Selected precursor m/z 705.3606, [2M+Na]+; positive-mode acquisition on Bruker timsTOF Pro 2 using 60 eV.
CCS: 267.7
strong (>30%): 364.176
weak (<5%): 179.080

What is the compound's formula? C18H23N5O2. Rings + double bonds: 10. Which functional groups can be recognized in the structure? amide, benzene ring. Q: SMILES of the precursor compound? CC(C)C(=O)NCCNC(=O)c1nc(C2CC2)n(-c2ccccc2)n1.
